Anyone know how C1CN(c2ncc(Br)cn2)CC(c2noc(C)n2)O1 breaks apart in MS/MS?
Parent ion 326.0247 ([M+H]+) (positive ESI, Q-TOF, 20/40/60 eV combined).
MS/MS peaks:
mz,intensity,formula
107.048,82,
119.049,34,
156.940,108,C4H2BrN2+
157.948,38,C4H3BrN2+
158.956,73,C4H4BrN2+
173.967,39,C4H5BrN3+
185.967,620,C5H5BrN3+
197.967,70,C6H5BrN3+
199.982,50,C6H7BrN3+
211.983,26,C7H7BrN3+
213.998,283,C7H9BrN3+
223.982,129,C8H7BrN3+
241.993,999,C8H9BrN3O+
266.989,40,C9H8BrN4O+
284.015,34,C9H11BrN5O+
326.026,168,C11H13BrN5O2+
CCS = 160.1
